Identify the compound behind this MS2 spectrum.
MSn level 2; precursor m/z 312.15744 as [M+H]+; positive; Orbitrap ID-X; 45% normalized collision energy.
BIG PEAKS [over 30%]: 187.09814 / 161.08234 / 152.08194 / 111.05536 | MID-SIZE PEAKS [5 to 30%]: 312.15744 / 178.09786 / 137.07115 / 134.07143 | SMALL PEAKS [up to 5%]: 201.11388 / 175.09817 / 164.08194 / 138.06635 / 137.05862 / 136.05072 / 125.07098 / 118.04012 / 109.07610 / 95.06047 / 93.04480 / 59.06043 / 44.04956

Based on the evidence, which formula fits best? C15H17N7O. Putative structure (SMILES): COc1cc(N2CCN(c3ccn4nccc4n3)CC2)ncn1. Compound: 4-methoxy-6-(4-{pyrazolo[1,5-a]pyrimidin-5-yl}piperazin-1-yl)pyrimidine.
